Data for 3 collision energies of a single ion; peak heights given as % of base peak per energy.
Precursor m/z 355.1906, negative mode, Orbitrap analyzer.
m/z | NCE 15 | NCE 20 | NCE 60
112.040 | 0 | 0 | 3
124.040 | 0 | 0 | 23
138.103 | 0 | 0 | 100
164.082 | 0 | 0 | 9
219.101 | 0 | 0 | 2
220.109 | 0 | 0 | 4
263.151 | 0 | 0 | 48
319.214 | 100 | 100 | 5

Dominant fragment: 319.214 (C17H27N4O2-) at low energy, 138.103 (C7H12N3-) at high energy.
Question: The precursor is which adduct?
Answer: [M+Cl]-
Question: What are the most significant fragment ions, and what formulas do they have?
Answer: 319.214 C17H27N4O2-; 263.151 C13H19N4O2-; 138.103 C7H12N3-; 124.040 C6H6NO2-
Question: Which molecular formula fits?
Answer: C17H28N4O2
Question: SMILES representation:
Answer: CN1CC(C(=O)Nc2cc(C(C)(C)C)nn2C(C)(C)C)CC1=O
